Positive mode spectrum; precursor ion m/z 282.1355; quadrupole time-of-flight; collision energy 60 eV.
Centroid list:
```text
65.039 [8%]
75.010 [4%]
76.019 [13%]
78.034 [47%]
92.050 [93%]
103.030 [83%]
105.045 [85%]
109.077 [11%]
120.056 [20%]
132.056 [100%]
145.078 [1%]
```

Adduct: [M+H]+
Formula: C15H15N5O
Rdbe: 11
Groups: amide, nitrile, pyridine
Smiles: n1ccccc1CNC(=O)CCNc1ncccc1C#N
